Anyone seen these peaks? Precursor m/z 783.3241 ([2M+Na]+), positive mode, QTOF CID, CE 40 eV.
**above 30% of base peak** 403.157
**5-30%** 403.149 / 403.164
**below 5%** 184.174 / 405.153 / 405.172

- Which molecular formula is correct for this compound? C21H24N4OS
- Give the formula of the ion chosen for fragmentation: C42H48N8NaO2S2+
